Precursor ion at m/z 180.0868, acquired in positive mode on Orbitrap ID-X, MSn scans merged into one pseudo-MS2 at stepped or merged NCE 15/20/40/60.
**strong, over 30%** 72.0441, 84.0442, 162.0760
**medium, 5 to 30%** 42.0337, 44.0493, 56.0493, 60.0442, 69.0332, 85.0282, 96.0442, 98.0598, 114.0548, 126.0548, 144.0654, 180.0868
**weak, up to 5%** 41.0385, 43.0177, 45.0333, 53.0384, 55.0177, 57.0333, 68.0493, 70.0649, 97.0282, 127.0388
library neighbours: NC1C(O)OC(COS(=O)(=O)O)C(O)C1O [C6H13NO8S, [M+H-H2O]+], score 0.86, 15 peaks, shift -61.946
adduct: [M+H]+
formula: C6H13NO5
fragments: 162.0760 C6H12NO4+, 84.0442 C4H6NO+, 72.0441 C3H6NO+
rdbe: 1
name: (2R,3R,4S,5R)-2-amino-3,4,5,6-tetrahydroxyhexanal
smiles: NC(C=O)C(O)C(O)C(O)CO
